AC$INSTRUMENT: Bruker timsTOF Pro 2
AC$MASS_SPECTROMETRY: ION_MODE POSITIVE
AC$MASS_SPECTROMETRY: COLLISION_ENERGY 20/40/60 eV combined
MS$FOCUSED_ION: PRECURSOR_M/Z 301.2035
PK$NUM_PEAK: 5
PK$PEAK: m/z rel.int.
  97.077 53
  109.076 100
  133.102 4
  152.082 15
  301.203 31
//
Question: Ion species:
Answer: [M+H]+
Question: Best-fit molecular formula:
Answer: C17H24N4O
Question: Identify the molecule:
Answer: 3-[(1,5-dimethyl-1H-pyrazol-4-yl)methyl]-1-{[3-(propan-2-yl)phenyl]methyl}urea
Question: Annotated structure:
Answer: Cc1c(CNC(=O)NCc2cccc(C(C)C)c2)cnn1C
